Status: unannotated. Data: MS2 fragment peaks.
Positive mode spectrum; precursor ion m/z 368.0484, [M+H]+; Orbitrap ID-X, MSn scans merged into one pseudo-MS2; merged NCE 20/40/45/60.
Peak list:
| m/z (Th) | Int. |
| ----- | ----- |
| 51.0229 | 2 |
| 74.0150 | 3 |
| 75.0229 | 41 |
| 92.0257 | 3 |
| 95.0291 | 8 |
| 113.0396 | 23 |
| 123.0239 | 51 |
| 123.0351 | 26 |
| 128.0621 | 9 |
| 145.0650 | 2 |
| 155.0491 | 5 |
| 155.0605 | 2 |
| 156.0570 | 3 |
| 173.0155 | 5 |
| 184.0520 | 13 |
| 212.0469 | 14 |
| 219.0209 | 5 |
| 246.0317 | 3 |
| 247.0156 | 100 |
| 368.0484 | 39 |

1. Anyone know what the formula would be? C20H11ClFNO3
2. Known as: N-(5-chloro-9-oxo-9H-xanthen-3-yl)-3-fluorobenzamide
3. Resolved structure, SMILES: O=C(Nc1ccc2c(=O)c3cccc(Cl)c3oc2c1)c1cccc(F)c1
